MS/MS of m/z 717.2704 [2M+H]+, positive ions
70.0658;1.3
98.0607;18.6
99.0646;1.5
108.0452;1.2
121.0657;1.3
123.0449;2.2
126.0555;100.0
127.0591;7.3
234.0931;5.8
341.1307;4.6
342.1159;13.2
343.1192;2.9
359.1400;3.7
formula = C19H19FN2O4
smiles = COc1ccccc1Oc1ccc(NC(=O)C2CCNC(=O)C2)cc1F
instrument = Bruker timsTOF Pro 2
collision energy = 60 eV
ccs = 253.4
